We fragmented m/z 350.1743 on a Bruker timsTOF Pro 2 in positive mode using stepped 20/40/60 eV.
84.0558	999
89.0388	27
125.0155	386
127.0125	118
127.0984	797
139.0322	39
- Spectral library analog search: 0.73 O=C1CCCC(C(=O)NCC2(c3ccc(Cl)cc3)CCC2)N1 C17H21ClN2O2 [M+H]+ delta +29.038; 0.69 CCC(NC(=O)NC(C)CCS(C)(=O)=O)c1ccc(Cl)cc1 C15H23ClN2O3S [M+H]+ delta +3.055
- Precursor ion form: [M+H]+
- Formulas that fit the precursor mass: C17H24ClN5O (+0.2 ppm), C14H24FN3O6 (+6.0 ppm), C14H27F4NO2S (-8.1 ppm), C13H19F4N7 (+9.2 ppm); 49 CHNOPSFCl formulas within 10 ppm
- MolecularFormula: C17H24ClN5O
- Which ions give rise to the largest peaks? 127.0984 C5H11N4+; 125.0155 C7H6Cl+; 84.0558 C3H6N3+
- Structural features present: urea, benzene ring, aryl chloride
- Identify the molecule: 1-[1-(4-chlorophenyl)-3-methylbutyl]-3-methyl-3-[(1-methyl-1H-1,2,4-triazol-5-yl)methyl]urea
- Which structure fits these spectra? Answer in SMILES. CC(C)CC(NC(=O)N(C)Cc1ncnn1C)c1ccc(Cl)cc1
